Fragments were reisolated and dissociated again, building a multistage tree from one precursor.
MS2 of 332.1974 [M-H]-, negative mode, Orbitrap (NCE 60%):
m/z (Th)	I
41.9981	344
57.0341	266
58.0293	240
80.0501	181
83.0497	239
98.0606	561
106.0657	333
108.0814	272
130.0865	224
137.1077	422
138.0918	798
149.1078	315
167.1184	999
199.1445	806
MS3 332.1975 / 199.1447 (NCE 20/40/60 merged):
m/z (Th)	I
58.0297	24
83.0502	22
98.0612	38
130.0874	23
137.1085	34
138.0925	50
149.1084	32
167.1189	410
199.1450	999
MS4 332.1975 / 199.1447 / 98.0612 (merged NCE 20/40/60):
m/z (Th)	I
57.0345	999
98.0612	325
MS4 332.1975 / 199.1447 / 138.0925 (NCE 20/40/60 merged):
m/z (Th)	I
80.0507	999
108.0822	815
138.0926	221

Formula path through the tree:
C18H26N3O3-, minus C8H7NO gives C10H19N2O2-, minus C5H11NO gives C5H8NO-
C18H26N3O3-, minus C8H7NO gives C10H19N2O2-, minus C2H7NO gives C8H12NO-
FORMULA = C18H27N3O3
SMILES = COCC(C)NC(=O)C1CCCN(C(=O)Nc2cccc(C)c2)C1
